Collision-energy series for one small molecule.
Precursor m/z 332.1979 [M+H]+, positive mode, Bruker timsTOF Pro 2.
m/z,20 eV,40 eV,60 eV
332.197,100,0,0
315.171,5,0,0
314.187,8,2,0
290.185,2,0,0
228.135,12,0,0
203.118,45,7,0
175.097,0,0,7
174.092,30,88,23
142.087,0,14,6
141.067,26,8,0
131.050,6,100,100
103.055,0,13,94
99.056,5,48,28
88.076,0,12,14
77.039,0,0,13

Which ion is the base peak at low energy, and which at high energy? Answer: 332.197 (C18H26N3O3+) and 131.050 (C9H7O+), respectively.
1. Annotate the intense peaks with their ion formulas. 228.135 C10H18N3O3+; 203.118 C12H15N2O+; 174.092 C11H12NO+; 142.087 C7H12NO2+; 141.067 C6H9N2O2+; 131.050 C9H7O+; 103.055 C8H7+; 99.056 C4H7N2O+
2. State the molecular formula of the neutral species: C18H25N3O3
3. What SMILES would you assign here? O=C1CC(c2ccccc2)N(CCC(=O)N2CCOCC2)CCN1
